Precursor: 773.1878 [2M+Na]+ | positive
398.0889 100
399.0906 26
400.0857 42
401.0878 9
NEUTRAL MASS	375.0986
FORMULA	C18H18ClN3O4
INSTRUMENT	Bruker timsTOF Pro 2
COLLISION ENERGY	20/40/60 eV combined
CCS	266.6
